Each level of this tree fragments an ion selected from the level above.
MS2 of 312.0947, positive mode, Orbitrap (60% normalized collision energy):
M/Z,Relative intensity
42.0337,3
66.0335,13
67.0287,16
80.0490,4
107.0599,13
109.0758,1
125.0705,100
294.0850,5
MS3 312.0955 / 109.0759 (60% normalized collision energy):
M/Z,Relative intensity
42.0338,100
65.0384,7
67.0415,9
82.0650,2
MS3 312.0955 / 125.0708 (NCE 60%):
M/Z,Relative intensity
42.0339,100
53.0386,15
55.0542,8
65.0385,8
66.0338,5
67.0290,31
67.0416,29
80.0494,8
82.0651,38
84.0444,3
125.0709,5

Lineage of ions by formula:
C14H13F3N3O2+, minus C8H4F3NO2 gives C6H9N2+
1. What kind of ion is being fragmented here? [M+H]+
2. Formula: C14H12F3N3O2
3. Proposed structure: Cc1cc(C)nc(C(=O)Nc2ccc(OC(F)(F)F)cc2)n1
4. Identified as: 4,6-Dimethyl-N-[4-(trifluoromethoxy)phenyl]pyrimidine-2-carboxamide
